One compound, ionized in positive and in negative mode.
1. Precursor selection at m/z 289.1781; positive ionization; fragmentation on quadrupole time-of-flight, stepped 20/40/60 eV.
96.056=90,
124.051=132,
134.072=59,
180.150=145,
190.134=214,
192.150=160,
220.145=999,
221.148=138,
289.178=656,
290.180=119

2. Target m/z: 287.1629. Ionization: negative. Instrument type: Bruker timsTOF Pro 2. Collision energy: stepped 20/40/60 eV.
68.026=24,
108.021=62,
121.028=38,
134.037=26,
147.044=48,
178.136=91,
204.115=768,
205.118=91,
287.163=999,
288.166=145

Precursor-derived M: 288.1708 from 289.1781 as [M+H]+, 288.1702 from 287.1629 as [M-H]-.
1. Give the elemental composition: C14H20N6O
2. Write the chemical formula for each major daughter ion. from the [M+H]+ precursor, 220.145 C12H18N3O+, 192.150 C11H18N3+, 190.134 C11H16N3+, 180.150 C10H18N3+, 124.051 C5H6N3O+
3. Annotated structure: O=C(Cn1cncn1)Nc1cc(C2CCCCCC2)[nH]n1
